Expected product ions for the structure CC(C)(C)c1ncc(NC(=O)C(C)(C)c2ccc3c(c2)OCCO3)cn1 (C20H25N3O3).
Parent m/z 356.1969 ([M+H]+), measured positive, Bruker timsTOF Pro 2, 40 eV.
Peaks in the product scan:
S (over 30%): m/z 356.197; 177.091; 152.119
M (5 to 30%): m/z 220.145; 192.150; 149.060; 137.095
W (up to 5%): m/z 341.174
